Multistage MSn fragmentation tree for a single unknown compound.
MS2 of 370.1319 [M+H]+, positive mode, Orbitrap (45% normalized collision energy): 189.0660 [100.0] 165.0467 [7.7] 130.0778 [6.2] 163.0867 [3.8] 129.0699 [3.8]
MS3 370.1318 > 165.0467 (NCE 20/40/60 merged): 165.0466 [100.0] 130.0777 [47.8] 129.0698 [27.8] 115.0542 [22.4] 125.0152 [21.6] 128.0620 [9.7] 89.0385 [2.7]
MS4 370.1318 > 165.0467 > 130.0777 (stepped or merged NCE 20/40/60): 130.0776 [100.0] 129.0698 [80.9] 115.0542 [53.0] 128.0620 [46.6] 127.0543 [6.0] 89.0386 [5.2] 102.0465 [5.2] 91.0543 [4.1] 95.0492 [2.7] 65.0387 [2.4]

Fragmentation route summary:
C20H21ClN3O2+ -(C10H11N3O2)-> C10H10Cl+ -(Cl)-> C10H10+
Question: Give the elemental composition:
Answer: C20H20ClN3O2
Question: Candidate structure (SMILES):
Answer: O=C1NCCN1c1ccc(C(=O)N2CCCC2c2cccc(Cl)c2)cc1
